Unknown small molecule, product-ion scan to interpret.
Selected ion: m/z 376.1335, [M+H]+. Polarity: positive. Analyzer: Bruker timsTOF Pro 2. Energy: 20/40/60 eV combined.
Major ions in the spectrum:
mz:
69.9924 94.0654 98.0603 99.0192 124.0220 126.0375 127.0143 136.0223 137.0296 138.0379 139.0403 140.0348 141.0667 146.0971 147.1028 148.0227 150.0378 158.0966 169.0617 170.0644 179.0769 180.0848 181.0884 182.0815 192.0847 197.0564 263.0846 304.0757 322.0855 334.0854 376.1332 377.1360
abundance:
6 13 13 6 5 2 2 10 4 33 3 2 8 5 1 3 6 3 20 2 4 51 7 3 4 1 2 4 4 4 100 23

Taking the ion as [M+H]+, the neutral mass is 376.1335 - 1.0073 = 375.1262 Da.
Mass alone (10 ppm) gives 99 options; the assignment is C18H21N3O4S, error +2.5 ppm, RDBE 10.
What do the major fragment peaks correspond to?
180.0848 C10H14NS+, loss of C8H8N2O4
169.0617 C7H9N2O3+, loss of C11H13NOS
138.0379 C7H8NS+, loss of C11H14N2O4
98.0603 C5H8NO+, loss of C13H14N2O3S
94.0654 C6H8N+, loss of C12H14N2O4S
Cleaved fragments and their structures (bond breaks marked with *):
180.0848 *N1CCC(C)Sc2ccccc21
169.0617 *CN1C(=O)C(=O)N(C(C)C)C1=O
We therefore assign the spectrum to CC1CCN(C(=O)CN2C(=O)C(=O)N(C(C)C)C2=O)c2ccccc2S1, a compound of formula C18H21N3O4S.
